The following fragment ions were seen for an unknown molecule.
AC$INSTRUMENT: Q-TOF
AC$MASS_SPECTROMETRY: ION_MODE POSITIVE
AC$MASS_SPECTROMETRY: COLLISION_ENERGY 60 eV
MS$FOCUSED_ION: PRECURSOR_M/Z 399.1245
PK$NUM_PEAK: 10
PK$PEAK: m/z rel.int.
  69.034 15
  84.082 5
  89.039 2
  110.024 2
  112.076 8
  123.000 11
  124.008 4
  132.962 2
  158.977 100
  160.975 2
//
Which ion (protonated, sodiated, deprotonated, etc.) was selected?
[M+H]+
MolecularFormula:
C19H24Cl2N2O3
Structure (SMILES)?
CC1CC(=O)NC(C(=O)N2CCC(OCc3ccc(Cl)c(Cl)c3)CC2)C1
